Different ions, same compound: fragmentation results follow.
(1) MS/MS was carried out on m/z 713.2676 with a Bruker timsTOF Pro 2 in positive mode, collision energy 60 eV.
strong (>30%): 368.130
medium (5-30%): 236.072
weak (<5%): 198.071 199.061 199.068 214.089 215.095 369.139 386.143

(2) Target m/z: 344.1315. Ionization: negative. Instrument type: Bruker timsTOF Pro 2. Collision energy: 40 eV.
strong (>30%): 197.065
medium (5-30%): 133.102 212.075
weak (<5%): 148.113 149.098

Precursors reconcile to 345.1392 from 713.2676 as [2M+Na]+; 345.1388 from 344.1315 as [M-H]-.
{"formula": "C19H23NO3S", "fragments": "from the [2M+Na]+ precursor, 368.130 C19H23NNaO3S+; 236.072 C10H15NNaO2S+", "smiles": "CC(C)(C)c1ccc(S(=O)(=O)NC2c3ccccc3CC2O)cc1"}
